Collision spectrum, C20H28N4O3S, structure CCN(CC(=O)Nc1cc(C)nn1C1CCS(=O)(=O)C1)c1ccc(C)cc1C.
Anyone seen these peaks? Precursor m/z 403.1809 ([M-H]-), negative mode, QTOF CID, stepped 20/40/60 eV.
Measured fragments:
big peaks, > 30 %:
285.173 [C16H21N4O-]
mid-size peaks, 5–30 %:
122.035 [C5H4N3O-] 96.056 [C4H6N3-]
small peaks, ≤ 5 %:
403.180 [C20H27N4O3S-] 256.133
CCS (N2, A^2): 201.9
